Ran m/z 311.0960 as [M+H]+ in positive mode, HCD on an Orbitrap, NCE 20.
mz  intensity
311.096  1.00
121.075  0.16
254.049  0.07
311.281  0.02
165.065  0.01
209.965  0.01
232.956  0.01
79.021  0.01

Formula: C16H14N4OS
Precursor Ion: C16H15N4OS+
Fragments: 121.075 C7H9N2+
Smiles: C(=O)(Nc1nc2c(C)cccc2s1)c1cc2c(nn1)CCC2
